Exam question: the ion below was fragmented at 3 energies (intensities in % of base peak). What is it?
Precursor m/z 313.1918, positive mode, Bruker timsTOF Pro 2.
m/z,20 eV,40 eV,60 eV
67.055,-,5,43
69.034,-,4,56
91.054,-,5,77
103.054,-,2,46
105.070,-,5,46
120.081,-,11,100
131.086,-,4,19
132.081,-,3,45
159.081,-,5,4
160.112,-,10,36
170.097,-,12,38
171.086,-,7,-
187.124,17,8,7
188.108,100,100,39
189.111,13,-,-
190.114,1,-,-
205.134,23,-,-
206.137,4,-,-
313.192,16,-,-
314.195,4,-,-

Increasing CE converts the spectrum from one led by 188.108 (C12H14NO+) to one led by 120.081 (C8H10N+).
Identify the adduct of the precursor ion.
[M+H]+
From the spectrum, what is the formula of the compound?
C19H24N2O2
Translate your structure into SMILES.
O=C(CC1C=CCC1)NC(CN1CCCC1=O)c1ccccc1
